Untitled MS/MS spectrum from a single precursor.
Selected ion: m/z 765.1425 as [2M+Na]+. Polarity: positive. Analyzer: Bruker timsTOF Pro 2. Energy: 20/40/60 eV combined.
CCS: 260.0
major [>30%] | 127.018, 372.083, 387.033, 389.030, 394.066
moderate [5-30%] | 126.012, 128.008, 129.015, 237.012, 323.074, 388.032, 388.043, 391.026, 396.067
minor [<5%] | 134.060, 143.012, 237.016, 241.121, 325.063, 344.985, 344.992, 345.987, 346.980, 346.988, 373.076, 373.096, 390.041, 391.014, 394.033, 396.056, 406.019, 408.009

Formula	C18H17N3O2S2
Smiles	Cc1cccc(NC(=O)Cc2nc3sc4c(c3c(=O)[nH]2)CCCS4)c1
